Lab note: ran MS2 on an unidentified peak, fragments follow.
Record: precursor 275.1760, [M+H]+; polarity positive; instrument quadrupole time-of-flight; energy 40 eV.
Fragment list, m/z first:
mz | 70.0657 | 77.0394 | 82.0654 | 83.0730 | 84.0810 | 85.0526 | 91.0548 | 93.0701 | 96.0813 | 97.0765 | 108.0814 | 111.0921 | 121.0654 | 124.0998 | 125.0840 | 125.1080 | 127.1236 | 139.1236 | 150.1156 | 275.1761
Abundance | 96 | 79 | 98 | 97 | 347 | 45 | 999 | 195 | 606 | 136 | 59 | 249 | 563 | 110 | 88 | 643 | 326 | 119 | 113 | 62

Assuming [M+H]+, subtracting the adduct gives 275.1760 - 1.0073 = 274.1687 Da for the neutral.
Candidate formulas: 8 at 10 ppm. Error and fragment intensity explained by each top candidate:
C9H22N8S -0.3 ppm, 86%
C13H23FN2O3 -2.0 ppm, 67%
C16H22N2O2 +2.2 ppm, 100%
C11H23ClN6 +5.3 ppm, 76%
C9H19FN8O +7.8 ppm, 100%
Parsimony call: C16H22N2O2 (+2.2 ppm, RDBE 7) beats C9H19FN8O, which covers the fragments equally but needs more heteroatom kinds.
The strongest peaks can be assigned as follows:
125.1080 C7H13N2+, loss of C9H10O2
121.0654 C8H9O+, loss of C8H14N2O
96.0813 C6H10N+, loss of C10H13NO2
91.0548 C7H7+, loss of C9H16N2O2
84.0810 C5H10N+, loss of C11H13NO2
Structural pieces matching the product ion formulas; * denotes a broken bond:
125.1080 *N1CCN2CCCC2C1
121.0654 *COc1cccc(C)c1
91.0548 *c1cccc(C)c1
Note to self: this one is c1ccc(C)cc1OCC(=O)N1CCN2CCCC2C1, C16H22N2O2.
